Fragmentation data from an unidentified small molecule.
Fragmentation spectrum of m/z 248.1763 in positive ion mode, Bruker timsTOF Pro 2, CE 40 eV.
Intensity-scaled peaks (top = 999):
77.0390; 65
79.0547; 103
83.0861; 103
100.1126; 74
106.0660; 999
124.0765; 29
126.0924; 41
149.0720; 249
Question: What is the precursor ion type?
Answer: [M+H]+
Question: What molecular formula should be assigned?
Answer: C14H21N3O
Question: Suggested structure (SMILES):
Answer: Cc1cccc(CNC(=O)N2C(C)CCC2C)n1
